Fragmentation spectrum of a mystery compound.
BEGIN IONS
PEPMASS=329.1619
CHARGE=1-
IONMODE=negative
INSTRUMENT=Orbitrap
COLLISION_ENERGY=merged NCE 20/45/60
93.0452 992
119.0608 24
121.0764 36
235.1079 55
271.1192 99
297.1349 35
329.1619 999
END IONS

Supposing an [M-H]- ion, M works out to 329.1619 + 1.0073 = 330.1692 Da.
Candidates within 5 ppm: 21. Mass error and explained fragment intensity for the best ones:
C17H22N4O3 0.0 ppm, 100%
C10H22N10OS -2.1 ppm, 100%
C12H23ClN8O +2.5 ppm, 100%
C11H23N8O2P +3.1 ppm, 100%
Parsimony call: C17H22N4O3 (0.0 ppm, RDBE 9) beats C10H22N10OS, which covers the fragments equally but needs more heteroatom kinds.
Candidate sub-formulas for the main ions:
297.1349 C16H17N4O2-, loss of methanol (CH4O)
271.1192 C14H15N4O2-, loss of C3H6O
235.1079 C12H15N2O3-, loss of C5H6N2
121.0764 C7H9N2-, loss of C10H12N2O3
93.0452 C5H5N2-, loss of C12H16N2O3
Final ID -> COCCOc1cc(CNC(=O)C2CCc3nc[nH]c3C2)ccn1 | C17H22N4O3
